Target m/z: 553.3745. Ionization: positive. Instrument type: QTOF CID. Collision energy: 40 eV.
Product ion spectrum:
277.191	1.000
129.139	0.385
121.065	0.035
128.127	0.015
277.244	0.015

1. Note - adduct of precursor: [2M+H]+
2. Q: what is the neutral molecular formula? C16H24N2O2
3. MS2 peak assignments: 277.191 C16H25N2O2+; 129.139 C7H17N2+; 121.065 C8H9O+
4. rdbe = 6
5. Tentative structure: CCCN(C(=O)Cc1ccccc1OC)C1CCNC1
